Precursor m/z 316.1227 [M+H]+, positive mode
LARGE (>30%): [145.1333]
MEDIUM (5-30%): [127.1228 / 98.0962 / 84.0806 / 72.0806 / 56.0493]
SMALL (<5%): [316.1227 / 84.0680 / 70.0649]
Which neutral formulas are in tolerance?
C15H23ClNO2P (-0.2 ppm), C14H19ClFN3O2 (+1.4 ppm), C10H20F2N3O4P (-1.7 ppm), C9H20Cl2FN7 (+4.1 ppm), C10H17F4N5S (+4.3 ppm); 19 CHNOPSFCl formulas within 5 ppm
Which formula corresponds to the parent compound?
C14H19ClFN3O2
Structure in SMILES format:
CC(O)CN1CCN(C(=O)Nc2cc(F)cc(Cl)c2)CC1
MS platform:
Orbitrap ID-X
Energy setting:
merged NCE 15/20/60
